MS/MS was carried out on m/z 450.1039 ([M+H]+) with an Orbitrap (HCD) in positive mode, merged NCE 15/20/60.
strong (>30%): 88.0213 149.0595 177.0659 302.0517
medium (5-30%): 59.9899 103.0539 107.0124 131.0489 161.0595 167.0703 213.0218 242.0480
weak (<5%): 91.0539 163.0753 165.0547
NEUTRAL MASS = 449.0967
PRECURSOR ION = C21H24NO6S2+
FRAGMENTS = 302.0517 C12H16NO4S2+, 213.0218 C9H9O4S+, 161.0595 C10H9O2+, 149.0595 C9H9O2+, 88.0213 C3H6NS+
DIAGNOSTIC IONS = 91.0539 = benzyl/tropylium
FORMULA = C21H23NO6S2
RDBE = 11
SMILES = O=S(=O)(c1ccc2c(c1)OCCCO2)N1CCSC(c2ccc3c(c2)OCO3)CC1
